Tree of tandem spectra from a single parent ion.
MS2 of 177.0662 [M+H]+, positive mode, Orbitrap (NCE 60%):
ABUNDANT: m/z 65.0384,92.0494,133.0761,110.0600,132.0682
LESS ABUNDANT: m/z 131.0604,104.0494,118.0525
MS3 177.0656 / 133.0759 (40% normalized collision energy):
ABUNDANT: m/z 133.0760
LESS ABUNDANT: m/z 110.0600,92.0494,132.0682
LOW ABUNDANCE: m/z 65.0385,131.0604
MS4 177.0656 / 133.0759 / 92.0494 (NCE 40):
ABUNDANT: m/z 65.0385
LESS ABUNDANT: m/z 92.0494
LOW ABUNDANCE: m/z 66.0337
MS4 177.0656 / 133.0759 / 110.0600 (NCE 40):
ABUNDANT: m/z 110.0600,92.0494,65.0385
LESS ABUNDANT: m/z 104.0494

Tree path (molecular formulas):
C9H9N2O2+, minus CO2 gives C8H9N2+, minus C2H3N gives C6H6N+
formula: C9H8N2O2
smiles: Cc1cccc2ncc(C(=O)O)n12
